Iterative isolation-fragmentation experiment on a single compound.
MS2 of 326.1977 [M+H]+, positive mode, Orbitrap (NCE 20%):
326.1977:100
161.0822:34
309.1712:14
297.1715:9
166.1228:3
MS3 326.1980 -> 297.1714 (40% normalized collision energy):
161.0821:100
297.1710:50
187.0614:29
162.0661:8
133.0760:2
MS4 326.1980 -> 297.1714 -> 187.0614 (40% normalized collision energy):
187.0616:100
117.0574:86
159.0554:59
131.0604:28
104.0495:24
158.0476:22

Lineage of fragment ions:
C18H24N5O+ -(CH3N)-> C17H21N4O+ -(C8H14)-> C9H7N4O+
Formula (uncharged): C18H23N5O. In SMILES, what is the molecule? c1(-c2cncc(NC(=O)CC3CNC4CCCCC34)c2)ccn[nH]1.
